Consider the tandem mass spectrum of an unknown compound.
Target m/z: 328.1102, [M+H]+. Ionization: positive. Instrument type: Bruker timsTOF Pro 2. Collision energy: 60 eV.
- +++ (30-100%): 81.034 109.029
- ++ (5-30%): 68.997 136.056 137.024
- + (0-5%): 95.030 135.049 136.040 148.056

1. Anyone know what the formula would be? C17H14FN3O3
2. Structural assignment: Cc1c(NC(=O)c2cc(O)cc(O)c2)cnn1-c1ccccc1F
